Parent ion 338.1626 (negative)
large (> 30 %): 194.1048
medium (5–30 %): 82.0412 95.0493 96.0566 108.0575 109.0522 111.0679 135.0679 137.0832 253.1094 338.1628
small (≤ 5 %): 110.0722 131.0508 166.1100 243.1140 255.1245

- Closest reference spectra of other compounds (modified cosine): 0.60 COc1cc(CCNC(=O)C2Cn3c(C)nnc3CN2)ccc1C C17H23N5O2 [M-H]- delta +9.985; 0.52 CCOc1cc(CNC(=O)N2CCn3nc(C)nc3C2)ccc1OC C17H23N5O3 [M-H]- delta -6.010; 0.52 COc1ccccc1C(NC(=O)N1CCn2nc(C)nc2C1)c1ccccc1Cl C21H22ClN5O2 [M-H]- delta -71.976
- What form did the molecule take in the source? [M-H]-
- Which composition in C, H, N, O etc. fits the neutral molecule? C18H21N5O2
- Precursor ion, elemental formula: C18H20N5O2-
- Product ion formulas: 194.1048 C8H12N5O-; 137.0832 C6H9N4-; 109.0522 C4H5N4-
- Structural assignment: CNC(=O)C1Cn2c(C)nnc2CN1Cc1c(C)oc2ccccc12
- Instrument: Bruker timsTOF Pro 2
- Collision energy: 20/40/60 eV combined
- Collision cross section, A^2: 184.6
